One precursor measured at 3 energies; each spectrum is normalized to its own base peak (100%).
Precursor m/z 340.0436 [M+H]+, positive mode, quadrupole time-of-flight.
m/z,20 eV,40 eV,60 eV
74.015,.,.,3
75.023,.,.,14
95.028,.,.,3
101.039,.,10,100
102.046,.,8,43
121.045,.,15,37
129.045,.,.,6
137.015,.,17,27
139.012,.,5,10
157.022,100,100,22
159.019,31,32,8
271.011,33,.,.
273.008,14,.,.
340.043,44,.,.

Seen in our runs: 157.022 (C8H7ClF+) tops the low-energy scan, 101.039 (C8H5+) tops the high-energy scan.
1. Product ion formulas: 271.011 C11H9ClFN2OS+, 157.022 C8H7ClF+, 137.015 C8H6Cl+, 121.045 C8H6F+, 101.039 C8H5+, 75.023 C6H3+
2. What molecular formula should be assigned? C13H11ClFN5OS
3. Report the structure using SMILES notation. n1nc(SCCc2c(F)cccc2Cl)oc1Cn1cncn1
